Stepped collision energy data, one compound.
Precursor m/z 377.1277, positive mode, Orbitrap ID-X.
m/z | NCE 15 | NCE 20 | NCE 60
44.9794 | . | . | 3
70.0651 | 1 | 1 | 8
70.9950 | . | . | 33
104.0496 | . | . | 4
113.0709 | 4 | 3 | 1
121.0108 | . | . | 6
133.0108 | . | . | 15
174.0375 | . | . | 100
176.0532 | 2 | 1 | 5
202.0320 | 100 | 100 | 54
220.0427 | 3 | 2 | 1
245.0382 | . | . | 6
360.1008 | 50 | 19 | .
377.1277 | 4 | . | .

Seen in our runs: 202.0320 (C11H8NOS+) tops the low-energy scan, 174.0375 (C10H8NS+) tops the high-energy scan.
How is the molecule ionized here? [M+H]+
What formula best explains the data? C17H20N4O4S
Identify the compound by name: EiM08-03954
What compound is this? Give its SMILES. N(C(=O)c1sc(-c2ccccc2)nc1C)C(CCCNC(N)=O)C(=O)O
